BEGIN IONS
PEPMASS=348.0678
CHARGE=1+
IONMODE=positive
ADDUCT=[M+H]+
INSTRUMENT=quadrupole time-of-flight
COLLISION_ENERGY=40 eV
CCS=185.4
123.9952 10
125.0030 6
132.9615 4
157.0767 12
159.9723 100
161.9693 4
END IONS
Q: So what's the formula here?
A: C17H15Cl2N3O
Q: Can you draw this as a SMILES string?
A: N#Cc1cccc(C2CN(Cc3cncc(Cl)c3Cl)CCO2)c1
Q: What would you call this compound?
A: 3-{4-[(4,5-dichloropyridin-3-yl)methyl]morpholin-2-yl}benzonitrile
